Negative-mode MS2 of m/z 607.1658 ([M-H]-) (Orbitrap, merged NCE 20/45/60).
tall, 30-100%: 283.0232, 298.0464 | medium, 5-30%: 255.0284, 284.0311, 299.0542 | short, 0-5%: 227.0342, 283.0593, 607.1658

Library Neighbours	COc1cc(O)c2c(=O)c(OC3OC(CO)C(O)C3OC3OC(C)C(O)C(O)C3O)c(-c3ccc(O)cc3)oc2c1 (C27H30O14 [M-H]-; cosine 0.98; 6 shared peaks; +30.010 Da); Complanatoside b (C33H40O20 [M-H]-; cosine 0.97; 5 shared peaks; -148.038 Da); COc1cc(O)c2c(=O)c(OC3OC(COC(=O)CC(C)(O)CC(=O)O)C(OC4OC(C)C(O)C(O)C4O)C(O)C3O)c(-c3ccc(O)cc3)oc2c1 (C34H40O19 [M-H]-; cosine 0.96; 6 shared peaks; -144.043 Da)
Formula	C28H32O15
Class	Flavonoids / Flavonoid glycosides
Np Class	Shikimates and Phenylpropanoids; Flavonoids
Groups	phenol; alcohol; methoxy; glycoside; benzene ring
Smiles	COc1ccc(-c2oc3cc(OC4OC(C)C(O)C(O)C4O)cc(O)c3c(=O)c2OC2OC(CO)C(O)C(O)C2O)cc1
Reported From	Asplenium bulbiferum
